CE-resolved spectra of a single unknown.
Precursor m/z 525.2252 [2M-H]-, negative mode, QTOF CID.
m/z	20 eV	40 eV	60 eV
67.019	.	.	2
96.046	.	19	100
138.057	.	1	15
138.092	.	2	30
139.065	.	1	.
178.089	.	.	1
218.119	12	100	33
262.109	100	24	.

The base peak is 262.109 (C14H16NO4-) when the collision energy is low and 96.046 (C5H6NO-) when it is high.
Note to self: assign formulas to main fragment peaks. 262.109 C14H16NO4-, 218.119 C13H16NO2-, 138.092 C8H12NO-, 138.057 C7H8NO2-, 96.046 C5H6NO-. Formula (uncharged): C14H17NO4. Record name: 5-{[2-(cyclohex-1-en-1-yl)acetamido]methyl}furan-2-carboxylic acid. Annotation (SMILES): C1CCC=C(CC(=O)NCc2ccc(C(=O)O)o2)C1.
